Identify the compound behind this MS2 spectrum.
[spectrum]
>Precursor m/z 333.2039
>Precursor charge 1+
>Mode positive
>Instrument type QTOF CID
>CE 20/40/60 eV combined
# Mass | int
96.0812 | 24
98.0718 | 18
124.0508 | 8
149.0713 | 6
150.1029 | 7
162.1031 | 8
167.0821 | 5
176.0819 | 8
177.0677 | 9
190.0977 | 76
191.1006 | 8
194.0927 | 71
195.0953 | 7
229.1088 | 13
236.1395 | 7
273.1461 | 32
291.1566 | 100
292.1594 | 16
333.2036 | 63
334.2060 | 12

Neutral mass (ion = [M+H]+): 333.2039 - 1.0073 = 332.1966 Da.
28 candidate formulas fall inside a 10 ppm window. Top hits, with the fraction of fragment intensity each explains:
C18H27F3O2 +0.9 ppm, 77%
C16H24N6O2 +1.7 ppm, 90%
C11H25ClN10 +4.2 ppm, 86%
C20H28O4 -6.4 ppm, 77%
C14H23F3N6 +9.0 ppm, 76%
Flag: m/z 177.0677 has no C11H25ClN10-derived formula; C16H24N6O2 gives C9H9N2O2+.
Assigned: C16H24N6O2; ppm error +1.7; rings + double bonds 8.
Reading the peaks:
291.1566 C13H19N6O2+, loss of propene (C3H6)
273.1461 C13H17N6O+, loss of C3H8O
194.0927 C9H12N3O2+, loss of C7H13N3
190.0977 C10H12N3O+, loss of C6H13N3O
177.0677 C9H9N2O2+, loss of C7H16N4
98.0718 C4H8N3+, loss of C12H17N3O2
96.0812 C6H10N+, loss of C10H15N5O2
Product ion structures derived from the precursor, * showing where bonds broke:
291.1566 *Oc1cc(N2CCCC(O)(Cc3nncn3C)C2)ncn1
273.1461 *c1cc(N2CCCC(O)(Cc3nncn3C)C2)ncn1
194.0927 *Oc1cc(N2CCCC(*)(O)C2)ncn1
190.0977 *CC1(O)CCCN(c2cc(*)ncn2)C1
Result: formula C16H24N6O2, SMILES C1CCN(c2cc(OC(C)C)ncn2)CC1(O)Cc1nncn1C
Some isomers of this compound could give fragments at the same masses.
